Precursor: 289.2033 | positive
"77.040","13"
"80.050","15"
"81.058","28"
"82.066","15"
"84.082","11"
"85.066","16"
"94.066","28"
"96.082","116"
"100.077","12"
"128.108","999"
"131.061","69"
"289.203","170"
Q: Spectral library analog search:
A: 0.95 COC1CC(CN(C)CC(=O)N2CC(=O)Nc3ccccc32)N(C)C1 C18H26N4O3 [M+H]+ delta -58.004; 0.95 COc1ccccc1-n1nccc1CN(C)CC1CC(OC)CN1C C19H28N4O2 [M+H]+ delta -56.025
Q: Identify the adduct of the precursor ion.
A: [M+H]+
Q: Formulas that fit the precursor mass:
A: C16H24N4O (+3.5 ppm), C15H28O5 (+8.2 ppm), C13H28N4OS (-8.2 ppm); 9 CHNOPSFCl formulas within 10 ppm
Q: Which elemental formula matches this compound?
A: C16H24N4O
Q: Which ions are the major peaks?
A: 131.061 C8H7N2+; 128.108 C7H14NO+; 96.082 C6H10N+
Q: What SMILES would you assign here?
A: CN1CC(OC)CC1CN(C)Cc1ccc2cn[nH]c2c1
Q: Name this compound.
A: [(1H-indazol-6-yl)methyl]({[(2S,4S)-4-methoxy-1-methylpyrrolidin-2-yl]methyl})methylamine
Q: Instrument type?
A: Bruker timsTOF Pro 2
Q: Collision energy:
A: stepped 20/40/60 eV
Q: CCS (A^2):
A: 166.1
